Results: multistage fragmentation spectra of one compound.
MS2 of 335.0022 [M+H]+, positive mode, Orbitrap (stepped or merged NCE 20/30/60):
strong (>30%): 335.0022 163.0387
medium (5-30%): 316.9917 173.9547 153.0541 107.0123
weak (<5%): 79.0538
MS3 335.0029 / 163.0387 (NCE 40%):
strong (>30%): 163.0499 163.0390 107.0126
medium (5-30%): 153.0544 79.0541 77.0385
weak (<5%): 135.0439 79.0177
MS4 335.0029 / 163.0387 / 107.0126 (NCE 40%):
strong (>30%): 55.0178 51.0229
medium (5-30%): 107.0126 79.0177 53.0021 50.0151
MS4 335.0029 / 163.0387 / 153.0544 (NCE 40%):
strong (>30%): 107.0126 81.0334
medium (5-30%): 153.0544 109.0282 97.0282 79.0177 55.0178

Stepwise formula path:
C14H12BrN2O3+, minus C5H5BrN2 gives C9H7O3+, minus C3H4O gives C6H3O2+
1. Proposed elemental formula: C14H11BrN2O3
2. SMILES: O=C(Nc1ccc(Br)cn1)c1ccc2c(c1)OCCO2
